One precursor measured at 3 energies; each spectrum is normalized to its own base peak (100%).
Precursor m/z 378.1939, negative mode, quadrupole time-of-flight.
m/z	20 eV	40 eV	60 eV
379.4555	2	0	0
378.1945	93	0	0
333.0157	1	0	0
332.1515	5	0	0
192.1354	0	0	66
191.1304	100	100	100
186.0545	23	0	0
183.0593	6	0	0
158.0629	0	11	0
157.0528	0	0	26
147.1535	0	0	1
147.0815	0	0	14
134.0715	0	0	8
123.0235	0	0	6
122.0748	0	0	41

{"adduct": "[M-H]-", "formula": "C21H25N5O2", "smiles": "COc1ccc2[nH]cc(CC(=O)N3CCCC(c4n[nH]c(C5CC5)n4)C3)c2c1"}
